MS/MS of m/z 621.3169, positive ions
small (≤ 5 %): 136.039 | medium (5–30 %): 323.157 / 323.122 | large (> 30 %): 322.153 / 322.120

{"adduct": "[2M+Na]+", "formula": "C17H21N3O2", "precursor_ion": "C34H42N6NaO4+", "fragments": "322.153 C17H21N3NaO2+; 136.039 C7H6NO2+", "smiles": "O=C1NCC2CN(Cc3cccc(C4CC4)c3)CCN2C1=O", "name": "8-[(3-cyclopropylphenyl)methyl]-octahydro-1H-[1,4]diazino[1,2-a]pyrazine-3,4-dione", "instrument": "Bruker timsTOF Pro 2", "collision_energy": "stepped 20/40/60 eV", "ccs": "281.3"}
